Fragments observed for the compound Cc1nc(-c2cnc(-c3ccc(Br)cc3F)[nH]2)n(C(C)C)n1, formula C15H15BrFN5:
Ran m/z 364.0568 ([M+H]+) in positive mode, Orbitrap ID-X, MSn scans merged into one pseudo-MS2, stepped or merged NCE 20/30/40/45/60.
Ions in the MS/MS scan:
strong (>30%): 266.993 322.010 [C12H10BrFN5+]
medium (5-30%): 57.045 68.049 96.056 364.056 [C15H16BrFN5+]
weak (<5%): 54.034 123.067 199.950 294.004
